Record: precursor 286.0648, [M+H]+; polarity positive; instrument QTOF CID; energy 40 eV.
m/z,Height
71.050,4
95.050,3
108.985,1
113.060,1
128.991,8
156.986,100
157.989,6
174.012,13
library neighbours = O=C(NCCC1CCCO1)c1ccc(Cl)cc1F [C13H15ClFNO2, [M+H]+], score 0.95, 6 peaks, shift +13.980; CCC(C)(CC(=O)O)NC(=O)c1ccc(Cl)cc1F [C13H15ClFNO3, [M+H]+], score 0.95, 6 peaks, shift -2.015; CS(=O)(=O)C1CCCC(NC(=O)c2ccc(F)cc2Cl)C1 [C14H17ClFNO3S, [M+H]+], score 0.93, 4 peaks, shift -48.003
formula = C13H13ClFNO3
precursor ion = C13H14ClFNO3+
smiles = O=C(O)CC(NC(=O)c1cc(Cl)ccc1F)C1CC1
